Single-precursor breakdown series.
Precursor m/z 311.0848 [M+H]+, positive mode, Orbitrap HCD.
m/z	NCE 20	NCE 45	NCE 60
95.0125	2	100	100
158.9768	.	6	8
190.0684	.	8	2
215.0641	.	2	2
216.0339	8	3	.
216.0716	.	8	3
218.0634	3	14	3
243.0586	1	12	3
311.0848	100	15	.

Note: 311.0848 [C17H15N2O2S+] is the top peak at low CE, replaced by 95.0125 [C5H3O2+] once the energy is high.
Anyone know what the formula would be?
C17H14N2O2S
Please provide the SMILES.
Cn1c2c(sc1=NC(=O)c1ccco1)CCc1ccccc1-2
